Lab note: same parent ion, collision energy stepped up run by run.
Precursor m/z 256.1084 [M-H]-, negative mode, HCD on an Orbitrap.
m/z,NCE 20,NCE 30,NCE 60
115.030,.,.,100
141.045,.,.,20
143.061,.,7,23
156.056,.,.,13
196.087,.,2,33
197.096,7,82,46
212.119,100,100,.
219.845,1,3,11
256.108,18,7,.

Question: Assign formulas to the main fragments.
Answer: 212.119 C13H14N3-; 197.096 C12H11N3-; 196.087 C12H10N3-; 156.056 C9H6N3-
Question: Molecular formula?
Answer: C14H15N3O2
Question: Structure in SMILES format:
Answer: Cn1nc(C2CC2)c2c(C(=O)O)cc(C3CC3)nc21
